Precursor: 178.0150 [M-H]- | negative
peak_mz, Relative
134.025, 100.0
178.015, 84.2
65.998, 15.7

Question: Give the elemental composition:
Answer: C8H5NO4
Question: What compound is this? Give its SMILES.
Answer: O=C(O)c1ccc2[nH]c(=O)oc2c1
Question: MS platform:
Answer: Orbitrap ID-X
Question: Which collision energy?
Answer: 20% (normalized)
